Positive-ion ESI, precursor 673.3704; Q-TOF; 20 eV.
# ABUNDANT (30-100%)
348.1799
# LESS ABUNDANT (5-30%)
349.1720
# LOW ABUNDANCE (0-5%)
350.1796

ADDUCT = [2M+Na]+
FORMULA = C18H23N5O
